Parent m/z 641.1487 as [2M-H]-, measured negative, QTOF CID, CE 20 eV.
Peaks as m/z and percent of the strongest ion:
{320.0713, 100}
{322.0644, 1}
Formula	C14H15N3O4S
Fragments	320.0713 C14H14N3O4S-
